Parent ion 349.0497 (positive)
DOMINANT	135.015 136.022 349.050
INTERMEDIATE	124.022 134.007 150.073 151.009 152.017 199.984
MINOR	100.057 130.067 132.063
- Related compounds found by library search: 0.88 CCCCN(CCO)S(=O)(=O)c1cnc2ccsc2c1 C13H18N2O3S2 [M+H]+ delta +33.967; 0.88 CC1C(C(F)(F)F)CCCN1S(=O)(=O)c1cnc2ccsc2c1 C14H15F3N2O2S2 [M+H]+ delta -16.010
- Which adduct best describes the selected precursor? [M+H]+
- What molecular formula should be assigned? C13H14F2N2O3S2
- Functional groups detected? alcohol, sulfonamide, pyridine, piperidine, thiophene
- Annotated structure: O=S(=O)(c1cnc2ccsc2c1)N1CCC(F)(F)C(CO)C1
- Instrument: Bruker timsTOF Pro 2
- Energy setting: 20/40/60 eV combined
- CCS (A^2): 174.3
